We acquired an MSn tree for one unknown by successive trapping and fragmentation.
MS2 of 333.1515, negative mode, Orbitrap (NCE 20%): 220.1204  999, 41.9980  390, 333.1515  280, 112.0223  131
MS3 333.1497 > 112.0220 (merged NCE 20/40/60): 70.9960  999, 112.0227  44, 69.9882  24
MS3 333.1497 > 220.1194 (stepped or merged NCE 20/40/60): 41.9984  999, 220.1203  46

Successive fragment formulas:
C15H21N6OS- -(C10H15N5O)-> C5H6NS-
C15H21N6OS- -(C5H7NS)-> C10H14N5O-
Which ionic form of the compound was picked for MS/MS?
[M-H]-
Based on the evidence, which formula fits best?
C15H22N6OS
Structural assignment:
CCNc1cc(NCCNC(=O)c2sc(C)nc2C)nc(C)n1
